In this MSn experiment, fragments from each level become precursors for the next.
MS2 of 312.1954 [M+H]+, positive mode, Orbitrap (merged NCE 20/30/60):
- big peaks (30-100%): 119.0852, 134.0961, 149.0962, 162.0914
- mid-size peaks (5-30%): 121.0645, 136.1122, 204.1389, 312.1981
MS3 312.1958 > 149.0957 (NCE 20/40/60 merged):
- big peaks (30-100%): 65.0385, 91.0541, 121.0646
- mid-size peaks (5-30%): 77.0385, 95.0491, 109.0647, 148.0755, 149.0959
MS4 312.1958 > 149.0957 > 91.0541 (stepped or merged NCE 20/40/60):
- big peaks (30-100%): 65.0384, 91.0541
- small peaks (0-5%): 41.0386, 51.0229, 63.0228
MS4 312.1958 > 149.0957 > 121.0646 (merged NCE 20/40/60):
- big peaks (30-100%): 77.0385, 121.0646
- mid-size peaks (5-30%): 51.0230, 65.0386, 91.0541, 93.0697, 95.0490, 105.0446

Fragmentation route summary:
C20H26NO2+ -(C10H13NO)-> C10H13O+ -(C3H6O)-> C7H7+
C20H26NO2+ -(C10H13NO)-> C10H13O+ -(C2H4)-> C8H9O+
1. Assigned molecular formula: C20H25NO2
2. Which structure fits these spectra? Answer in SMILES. c1(C)cc(C)cc(C)c1NC(=O)C(CC)Oc1cccc(C)c1
